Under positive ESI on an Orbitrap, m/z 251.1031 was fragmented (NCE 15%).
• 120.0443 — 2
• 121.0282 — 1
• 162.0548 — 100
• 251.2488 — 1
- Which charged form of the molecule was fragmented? [M+H]+
- what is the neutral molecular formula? C12H14N2O4
- Identify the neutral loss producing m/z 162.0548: C3H7NO2
- Predicted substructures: carboxylic acid, amide, benzene ring
- Putative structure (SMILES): CC(=O)Nc1ccc(C(=O)N(C)CC(=O)O)cc1
